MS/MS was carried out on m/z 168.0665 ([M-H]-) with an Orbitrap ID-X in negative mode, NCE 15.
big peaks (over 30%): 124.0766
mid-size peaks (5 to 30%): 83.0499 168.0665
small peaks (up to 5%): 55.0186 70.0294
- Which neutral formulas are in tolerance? C6H13F2NS (+0.6 ppm), C8H11NO3 (-0.7 ppm)
- Which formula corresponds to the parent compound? C8H11NO3
- Composition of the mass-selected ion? C8H10NO3-
- Which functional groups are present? carboxylic acid
- Any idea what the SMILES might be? n1c(C(C)C)oc(C(=O)O)c1C
- Molecule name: 4-methyl-2-(propan-2-yl)-1,3-oxazole-5-carboxylic acid
